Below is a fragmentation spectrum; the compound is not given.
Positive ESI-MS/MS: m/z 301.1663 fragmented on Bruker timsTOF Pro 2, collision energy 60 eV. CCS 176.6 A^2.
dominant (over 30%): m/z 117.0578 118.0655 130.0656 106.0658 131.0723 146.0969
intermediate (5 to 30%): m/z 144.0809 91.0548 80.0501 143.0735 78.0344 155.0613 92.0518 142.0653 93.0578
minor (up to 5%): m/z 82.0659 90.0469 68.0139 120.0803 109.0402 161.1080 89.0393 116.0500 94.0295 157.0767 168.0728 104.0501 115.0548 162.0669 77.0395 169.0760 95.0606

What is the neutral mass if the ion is [M+H]+? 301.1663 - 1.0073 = 300.1590 Da.
We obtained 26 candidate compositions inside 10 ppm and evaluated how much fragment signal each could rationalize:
C16H20N4O2 +1.3 ppm, 89%
C9H17FN10O +6.5 ppm, 89%
C14H19F3N4 +9.5 ppm, 83%
Equal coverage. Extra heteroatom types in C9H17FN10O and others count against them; C16H20N4O2 stands (+1.3 ppm, RDBE 9).
Observed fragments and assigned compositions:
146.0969 C10H12N+, loss of C6H9N3O2
144.0809 C10H10N+, loss of C6H11N3O2
131.0723 C9H9N+, loss of C7H12N3O2
130.0656 C9H8N+, loss of C7H13N3O2
118.0655 C8H8N+, loss of C8H13N3O2
117.0578 C8H7N+, loss of C8H14N3O2
106.0658 C7H8N+, loss of C9H13N3O2
91.0548 C7H7+, loss of C9H14N4O2
80.0501 C5H6N+, loss of C11H15N3O2
Observed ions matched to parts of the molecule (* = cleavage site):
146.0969 *CCC(CC*)c1ccccn1
144.0809 *CCC(CC*)c1ccccn1
80.0501 *c1ccccn1
Structure: c1(C2CCN(c3cc(O)nc(COC)n3)CC2)ccccn1 (C16H20N4O2).
